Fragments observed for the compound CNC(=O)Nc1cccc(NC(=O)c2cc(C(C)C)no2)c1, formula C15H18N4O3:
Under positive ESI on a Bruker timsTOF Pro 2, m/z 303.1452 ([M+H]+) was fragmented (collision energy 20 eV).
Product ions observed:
110.0600 : 3 = C6H8NO+, 112.0760 : 14 = C6H10NO+, 159.0553 : 4 = C9H7N2O+, 161.0349 : 7 = C8H5N2O2+, 176.0826 : 5 = C9H10N3O+, 186.0669 : 3 = C10H8N3O+, 230.0561 : 8 = C11H8N3O3+, 246.1242 : 48 = C13H16N3O2+, 272.1032 : 100 = C14H14N3O3+, 303.1452 : 96 = C15H19N4O3+
Collision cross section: 181.0
